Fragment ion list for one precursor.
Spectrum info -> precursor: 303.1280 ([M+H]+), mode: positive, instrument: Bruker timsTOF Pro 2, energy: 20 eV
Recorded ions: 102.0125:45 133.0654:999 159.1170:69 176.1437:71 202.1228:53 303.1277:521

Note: [M+H]+ assumed; M = 303.1280 - 1.0073 = 302.1207 Da.
Formula: C15H18N4OS, +2.0 ppm, RDBE 9 (one of 40 candidates at 10 ppm).
Going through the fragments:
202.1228 C13H16NO+, loss of C2H3N3S
176.1437 C12H18N+, loss of C3HN3OS
159.1170 C12H15+, loss of C3H4N4OS
102.0125 C2H4N3S+, loss of C13H15NO
Assign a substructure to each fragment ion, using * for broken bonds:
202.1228 *C(=O)N1CCCC1c1cc(C)ccc1C
176.1437 *N1CCCC1c1cc(C)ccc1C
159.1170 *CCCC(*)c1cc(C)ccc1C
102.0125 *Nc1cnns1
Candidate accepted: Cc1ccc(C)c(C2CCCN2C(=O)Nc2cnns2)c1, C15H18N4OS.
